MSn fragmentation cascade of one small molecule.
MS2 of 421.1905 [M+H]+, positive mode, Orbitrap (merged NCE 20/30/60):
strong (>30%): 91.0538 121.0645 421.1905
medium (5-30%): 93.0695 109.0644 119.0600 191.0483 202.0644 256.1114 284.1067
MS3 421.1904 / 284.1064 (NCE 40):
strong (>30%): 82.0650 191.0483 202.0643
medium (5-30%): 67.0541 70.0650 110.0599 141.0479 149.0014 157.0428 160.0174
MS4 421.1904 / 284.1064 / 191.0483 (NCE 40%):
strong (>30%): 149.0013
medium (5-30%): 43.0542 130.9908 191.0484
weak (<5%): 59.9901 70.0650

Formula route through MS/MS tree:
C20H29N4O4S+, minus C8H11NO gives C12H18N3O3S+, minus C6H7N gives C6H11N2O3S+
1. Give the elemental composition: C20H28N4O4S
2. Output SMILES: COc1ccccc1CNC(=O)C1CCN(S(=O)(=O)c2cn(C(C)C)cn2)CC1
3. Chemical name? N-[(2-METHOXYPHENYL)METHYL]-1-{[1-(PROPAN-2-YL)-1H-IMIDAZOL-4-YL]SULFONYL}PIPERIDINE-4-CARBOXAMIDE
